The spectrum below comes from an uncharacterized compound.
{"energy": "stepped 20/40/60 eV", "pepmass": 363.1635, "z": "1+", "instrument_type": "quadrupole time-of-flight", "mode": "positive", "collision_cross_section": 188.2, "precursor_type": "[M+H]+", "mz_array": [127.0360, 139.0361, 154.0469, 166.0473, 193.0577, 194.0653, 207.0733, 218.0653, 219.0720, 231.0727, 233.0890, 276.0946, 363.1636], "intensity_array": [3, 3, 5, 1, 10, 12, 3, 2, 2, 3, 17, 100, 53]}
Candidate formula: C18H20F2N4O2
What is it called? N-[2-(2,4-difluorophenyl)-5H,6H,7H,8H-imidazo[1,2-a]pyridin-6-yl]morpholine-4-carboxamide
Structure, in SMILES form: O=C(NC1CCc2nc(-c3ccc(F)cc3F)cn2C1)N1CCOCC1
